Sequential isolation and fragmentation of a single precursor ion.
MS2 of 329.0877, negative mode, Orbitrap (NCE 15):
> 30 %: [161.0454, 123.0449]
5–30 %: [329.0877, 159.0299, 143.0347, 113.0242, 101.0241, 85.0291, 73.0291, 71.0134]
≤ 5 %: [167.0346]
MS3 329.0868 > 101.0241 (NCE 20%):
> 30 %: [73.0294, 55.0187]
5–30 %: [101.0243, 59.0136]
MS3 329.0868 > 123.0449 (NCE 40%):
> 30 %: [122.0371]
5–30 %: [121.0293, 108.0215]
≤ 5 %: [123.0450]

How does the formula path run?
C14H17O9- -(C10H12O6)-> C4H5O3-
C14H17O9- -(C7H10O7)-> C7H7O2-
1. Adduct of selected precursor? [M-H]-
2. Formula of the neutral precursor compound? C14H18O9
3. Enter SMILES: O=C(O)Cc1cc(O)ccc1OC1OC(CO)C(O)C(O)C1O
4. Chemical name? Phaseoloidin
